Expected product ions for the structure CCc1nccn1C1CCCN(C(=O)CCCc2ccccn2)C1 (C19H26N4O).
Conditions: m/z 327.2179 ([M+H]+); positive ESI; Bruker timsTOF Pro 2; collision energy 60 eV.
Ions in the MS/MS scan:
92.0501 13 C6H6N+
120.0814 100 C8H10N+
148.0760 9 C9H10NO+
Ion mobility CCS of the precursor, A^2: 269.1
